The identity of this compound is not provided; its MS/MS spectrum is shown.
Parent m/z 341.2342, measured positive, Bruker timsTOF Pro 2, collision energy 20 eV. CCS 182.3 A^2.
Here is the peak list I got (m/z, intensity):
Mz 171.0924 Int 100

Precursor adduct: [M+H]+. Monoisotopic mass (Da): 340.2263. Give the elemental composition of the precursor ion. C20H29N4O+. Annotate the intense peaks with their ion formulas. 171.0924 C11H11N2+. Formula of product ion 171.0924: C11H11N2+. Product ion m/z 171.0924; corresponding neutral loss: C9H18N2O. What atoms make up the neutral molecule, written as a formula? C20H28N4O. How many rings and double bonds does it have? 9. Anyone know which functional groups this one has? secondary amine; tertiary amine; benzene ring; piperidine; pyrazole. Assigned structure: Cc1nn(-c2ccccc2)cc1CNC1CCN(C2CCOC2)CC1.
